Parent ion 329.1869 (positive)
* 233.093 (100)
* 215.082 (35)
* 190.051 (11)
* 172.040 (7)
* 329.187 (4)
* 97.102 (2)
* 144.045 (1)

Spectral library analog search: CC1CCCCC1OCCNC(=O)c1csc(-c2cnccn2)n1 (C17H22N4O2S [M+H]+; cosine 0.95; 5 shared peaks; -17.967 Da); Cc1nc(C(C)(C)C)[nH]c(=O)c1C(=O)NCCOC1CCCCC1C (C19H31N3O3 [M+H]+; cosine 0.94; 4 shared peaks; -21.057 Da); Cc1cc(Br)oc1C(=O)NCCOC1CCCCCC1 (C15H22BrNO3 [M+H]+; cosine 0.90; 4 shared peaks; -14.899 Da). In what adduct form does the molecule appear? [M+H]+. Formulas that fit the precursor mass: C16H31ClF2S (-2.1 ppm), C19H24N2O3 (+2.8 ppm), C19H24F4 (-5.5 ppm); 37 CHNOPSFCl formulas within 10 ppm. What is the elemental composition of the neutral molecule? C19H24N2O3. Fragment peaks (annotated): 233.093 C12H13N2O3+, 215.082 C12H11N2O2+, 172.040 C10H6NO2+. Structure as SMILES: CC1CCCCC1OCCNC(=O)c1cc2ccccc2c(=O)[nH]1. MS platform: Bruker timsTOF Pro 2. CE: 20 eV. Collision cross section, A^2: 183.1.
